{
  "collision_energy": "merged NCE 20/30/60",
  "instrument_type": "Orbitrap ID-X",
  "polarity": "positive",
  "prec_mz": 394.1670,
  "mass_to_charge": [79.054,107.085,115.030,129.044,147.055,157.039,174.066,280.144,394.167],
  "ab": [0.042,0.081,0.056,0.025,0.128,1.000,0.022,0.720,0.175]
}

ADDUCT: [M+H]+
NEUTRAL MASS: 393.1601
PRECURSOR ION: C21H21FN5O2+
FORMULA: C21H20FN5O2
RDBE: 14
SMILES: O=C(c1ccc2nccnc2c1)N1CC2CCCC2(COc2ncc(F)cn2)C1
